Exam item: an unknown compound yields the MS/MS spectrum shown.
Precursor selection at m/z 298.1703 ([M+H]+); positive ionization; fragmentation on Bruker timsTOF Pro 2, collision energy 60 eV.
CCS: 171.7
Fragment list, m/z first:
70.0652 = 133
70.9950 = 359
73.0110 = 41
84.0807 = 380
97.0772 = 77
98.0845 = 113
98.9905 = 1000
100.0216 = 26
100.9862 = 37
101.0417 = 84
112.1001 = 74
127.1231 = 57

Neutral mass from [M+H]+: 298.1703 - 1.0073 = 297.1630 Da.
My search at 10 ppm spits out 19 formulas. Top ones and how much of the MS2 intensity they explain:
C10H24FN5O2S -1.5 ppm, 56%
C13H23N5OS +2.3 ppm, 98%
C11H28N3O2PS -3.2 ppm, 56%
Formula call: C13H23N5OS | +2.3 ppm | RDBE 5
Here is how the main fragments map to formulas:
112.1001 C6H12N2+, loss of C7H12N3OS
98.0845 C5H10N2+, loss of C8H14N3OS
97.0772 C5H9N2+, loss of C8H15N3OS
84.0807 C5H10N+, loss of C8H14N4OS
70.0652 C4H8N+, loss of C9H16N4OS
Verdict: CCN1CCN(CCCNC(=O)c2snnc2C)CC1 (formula C13H23N5OS).
